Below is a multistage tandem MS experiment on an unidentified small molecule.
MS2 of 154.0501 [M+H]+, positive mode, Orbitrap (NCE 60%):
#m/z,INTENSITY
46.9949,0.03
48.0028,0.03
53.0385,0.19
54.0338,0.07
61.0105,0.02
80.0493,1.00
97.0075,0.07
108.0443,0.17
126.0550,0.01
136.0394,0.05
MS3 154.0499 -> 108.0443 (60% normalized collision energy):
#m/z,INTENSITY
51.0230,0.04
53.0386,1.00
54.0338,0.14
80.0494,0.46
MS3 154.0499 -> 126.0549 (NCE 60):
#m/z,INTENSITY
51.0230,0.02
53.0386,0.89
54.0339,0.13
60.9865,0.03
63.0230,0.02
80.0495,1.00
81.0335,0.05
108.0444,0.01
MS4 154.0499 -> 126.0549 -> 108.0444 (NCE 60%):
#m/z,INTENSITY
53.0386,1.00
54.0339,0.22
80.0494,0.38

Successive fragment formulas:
C7H8NO3+ -(CH2O2)-> C6H6NO+
C7H8NO3+ -(CO)-> C6H8NO2+ -(H2O)-> C6H6NO+
{"formula": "C7H7NO3", "class": "Benzoic acids and derivatives", "np_class": "Amino acids and Peptides / Small peptides / Aminoacids", "smiles": "Nc1c(O)cccc1C(=O)O", "name": "2-Amino-3-hydroxybenzoic acid"}
